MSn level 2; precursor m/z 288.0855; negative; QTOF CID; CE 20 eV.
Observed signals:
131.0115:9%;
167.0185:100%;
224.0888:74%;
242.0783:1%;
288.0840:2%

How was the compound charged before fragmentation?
[M-H]-
MONOISOTOPIC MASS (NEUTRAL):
289.0926
m/z 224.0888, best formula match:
C12H12F2NO-
Which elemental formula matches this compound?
C13H14F3NO3
Substructures:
carboxylic acid, amide, benzene ring, aryl fluoride
Tentative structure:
CCC(C)N(CC(=O)O)C(=O)c1ccc(F)c(F)c1F
Identify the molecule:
2-[N-(butan-2-yl)-1-(2,3,4-trifluorophenyl)formamido]acetic acid
